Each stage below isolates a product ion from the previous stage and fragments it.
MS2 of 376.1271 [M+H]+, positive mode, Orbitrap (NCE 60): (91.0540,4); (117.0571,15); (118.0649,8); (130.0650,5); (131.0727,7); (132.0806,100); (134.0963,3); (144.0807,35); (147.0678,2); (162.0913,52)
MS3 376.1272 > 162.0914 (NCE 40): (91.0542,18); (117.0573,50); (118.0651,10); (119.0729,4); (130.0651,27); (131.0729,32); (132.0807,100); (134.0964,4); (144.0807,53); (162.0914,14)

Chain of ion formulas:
C19H17F3N3O2+ -(C9H5F3N2O)-> C10H12NO+
1. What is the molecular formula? C19H16F3N3O2
2. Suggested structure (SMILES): c1(-c2cccc(C(F)(F)F)c2)noc(CN2CC(CO)c3ccccc32)n1
3. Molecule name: [1-({3-[3-(trifluoromethyl)phenyl]-1,2,4-oxadiazol-5-yl}methyl)-2,3-dihydro-1H-indol-3-yl]methanol
